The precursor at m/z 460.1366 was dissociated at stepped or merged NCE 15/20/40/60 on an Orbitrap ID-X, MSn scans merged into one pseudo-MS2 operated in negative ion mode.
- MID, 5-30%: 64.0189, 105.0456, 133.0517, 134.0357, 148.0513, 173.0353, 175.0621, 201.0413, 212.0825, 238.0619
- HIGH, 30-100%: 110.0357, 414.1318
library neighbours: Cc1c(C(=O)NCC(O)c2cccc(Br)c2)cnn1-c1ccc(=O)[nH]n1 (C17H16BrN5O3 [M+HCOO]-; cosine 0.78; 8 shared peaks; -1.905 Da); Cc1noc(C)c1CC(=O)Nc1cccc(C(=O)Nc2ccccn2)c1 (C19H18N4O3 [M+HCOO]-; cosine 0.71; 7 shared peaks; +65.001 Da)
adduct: [M+HCOO]-
formula: C21H17N7O3
neutral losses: CH2O2 (formic acid from the adduct) to 414.1318
smiles: Cc1c(C(=O)Nc2cccc(C(=O)Nc3ccncc3)c2)cnn1-c1ccc(=O)[nH]n1
